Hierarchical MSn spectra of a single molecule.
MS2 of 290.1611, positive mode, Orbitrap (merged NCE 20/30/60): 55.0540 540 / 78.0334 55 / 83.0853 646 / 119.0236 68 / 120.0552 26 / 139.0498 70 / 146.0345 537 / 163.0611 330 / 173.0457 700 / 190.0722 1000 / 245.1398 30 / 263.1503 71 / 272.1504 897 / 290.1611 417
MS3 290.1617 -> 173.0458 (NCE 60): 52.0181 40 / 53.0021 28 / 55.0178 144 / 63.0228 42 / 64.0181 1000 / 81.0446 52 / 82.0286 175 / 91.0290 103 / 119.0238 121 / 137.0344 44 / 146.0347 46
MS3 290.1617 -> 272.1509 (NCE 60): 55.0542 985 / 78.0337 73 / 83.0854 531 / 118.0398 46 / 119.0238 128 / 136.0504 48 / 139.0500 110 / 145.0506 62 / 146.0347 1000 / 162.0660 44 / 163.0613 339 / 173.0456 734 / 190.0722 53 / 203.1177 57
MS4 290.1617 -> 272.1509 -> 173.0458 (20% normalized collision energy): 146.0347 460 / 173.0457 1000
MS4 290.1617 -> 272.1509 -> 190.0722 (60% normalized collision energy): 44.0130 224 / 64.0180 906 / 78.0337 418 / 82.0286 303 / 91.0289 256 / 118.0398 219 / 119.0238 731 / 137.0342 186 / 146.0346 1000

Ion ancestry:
C14H20N5O2+ -(C6H15NO)-> C8H5N4O+
C14H20N5O2+ -(H2O)-> C14H18N5O+ -(C6H13N)-> C8H5N4O+
C14H20N5O2+ -(H2O)-> C14H18N5O+ -(C6H10)-> C8H8N5O+
1. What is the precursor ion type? [M+H]+
2. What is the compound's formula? C14H19N5O2
3. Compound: N-(3-hydroxy-2,3-dimethylbutan-2-yl)-6-(1H-1,2,4-triazol-1-yl)pyridine-3-carboxamide
4. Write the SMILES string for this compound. CC(C)(O)C(C)(C)NC(=O)c1ccc(-n2cncn2)nc1
